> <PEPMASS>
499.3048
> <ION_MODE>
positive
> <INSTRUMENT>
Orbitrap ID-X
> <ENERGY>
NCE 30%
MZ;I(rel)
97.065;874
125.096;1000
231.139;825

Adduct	[M+H-H2O]+
Neutral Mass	516.3087
Formula	C30H44O7
Fragments	231.139 C15H19O2+; 125.096 C8H13O+; 97.065 C6H9O+
Np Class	Terpenoids > Triterpenoids
Smiles	CC(CC(=O)CC(C)C1CC(O)C2(C)C3=C(C(=O)CC12C)C1(C)CCC(=O)C(C)(C)C1CC3O)C(=O)O
Name	Ganoderic acid A
